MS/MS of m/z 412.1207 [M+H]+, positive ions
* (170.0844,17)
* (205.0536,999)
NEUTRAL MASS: 411.1132
FORMULA: C17H22ClN5O3S
PRECURSOR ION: C17H23ClN5O3S+
SMILES: Cn1ccc(C(NC(=O)N2CCC(S(N)(=O)=O)CC2)c2ccc(Cl)cc2)n1
NAME: N-[(4-chlorophenyl)(1-methyl-1H-pyrazol-3-yl)methyl]-4-sulfamoylpiperidine-1-carboxamide
INSTRUMENT: Bruker timsTOF Pro 2
COLLISION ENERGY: 20 eV
CCS: 278.1
